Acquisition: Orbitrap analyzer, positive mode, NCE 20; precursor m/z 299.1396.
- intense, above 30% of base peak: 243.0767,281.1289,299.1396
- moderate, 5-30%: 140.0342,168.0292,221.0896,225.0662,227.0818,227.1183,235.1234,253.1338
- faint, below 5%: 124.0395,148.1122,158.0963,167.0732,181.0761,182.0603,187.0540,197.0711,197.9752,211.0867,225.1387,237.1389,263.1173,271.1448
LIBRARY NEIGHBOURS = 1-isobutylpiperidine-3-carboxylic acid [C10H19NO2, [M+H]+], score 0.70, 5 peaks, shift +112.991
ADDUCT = [M+H]+
FORMULA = C17H18N2O3
PRECURSOR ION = C17H19N2O3+
FRAGMENTS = 281.1289 C17H17N2O2+, 253.1338 C16H17N2O+, 243.0767 C13H11N2O3+, 227.1183 C14H15N2O+, 225.0662 C13H9N2O2+
SMILES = CCCCN(C(=O)c1cccc(C(=O)O)n1)c1ccccc1
NAME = 6-[butyl(phenyl)carbamoyl]pyridine-2-carboxylic acid
